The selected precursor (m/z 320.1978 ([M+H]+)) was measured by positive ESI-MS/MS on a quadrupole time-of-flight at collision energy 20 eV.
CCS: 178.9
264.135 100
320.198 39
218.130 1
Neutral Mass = 319.1896
Formula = C17H25N3O3
Neutral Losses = C4H8 (butene) to 264.135
Smiles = Cn1nccc1C(=O)N1CC2CCCC2(C(=O)OC(C)(C)C)C1
